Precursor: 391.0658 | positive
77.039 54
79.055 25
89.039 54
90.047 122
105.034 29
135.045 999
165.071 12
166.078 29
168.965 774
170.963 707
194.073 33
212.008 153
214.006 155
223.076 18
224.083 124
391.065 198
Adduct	[M+H]+
Formula	C18H19BrN2O3
Fragments	212.008 C9H11BrN+, 168.965 C7H6Br+, 135.045 C8H7O2+, 90.047 C7H6+, 77.039 C6H5+
Groups	amide, tertiary amine, benzene ring, aryl bromide
Name	N-[(1,3-dioxaindan-5-yl)methyl]-2-{[(4-bromophenyl)methyl](methyl)amino}acetamide
Smiles	CN(CC(=O)NCc1ccc2c(c1)OCO2)Cc1ccc(Br)cc1
Instrument	Bruker timsTOF Pro 2
Collision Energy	20/40/60 eV combined
Ccs	187.3
